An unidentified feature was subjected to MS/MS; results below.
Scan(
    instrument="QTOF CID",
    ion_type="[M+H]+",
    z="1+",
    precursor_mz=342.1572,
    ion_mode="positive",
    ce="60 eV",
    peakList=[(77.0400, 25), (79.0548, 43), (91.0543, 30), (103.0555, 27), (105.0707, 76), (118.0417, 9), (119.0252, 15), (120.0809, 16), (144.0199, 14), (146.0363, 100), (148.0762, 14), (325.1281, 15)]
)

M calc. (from [M+H]+): 342.1572 - 1.0073 = 341.1499 Da
Elemental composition C17H19N5O3 (+3.3 ppm, RDBE 11), picked from 43 formulas within 10 ppm.
Identify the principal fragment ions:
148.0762 C9H10NO+, loss of C8H10N4O2
146.0363 C7H4N3O+, loss of C10H16N2O2
144.0199 C7H2N3O+, loss of C10H18N2O2
120.0809 C8H10N+, loss of C9H10N4O3
105.0707 C8H9+, loss of C9H11N5O3
103.0555 C8H7+, loss of C9H13N5O3
91.0543 C7H7+, loss of C10H13N5O3
79.0548 C6H7+, loss of C11H13N5O3
77.0400 C6H5+, loss of C11H15N5O3
ID: COC1C2CC3CN(C(=O)c4ccnc5c(C(N)=O)cnn45)C1C3C2  FORMULA: C17H19N5O3
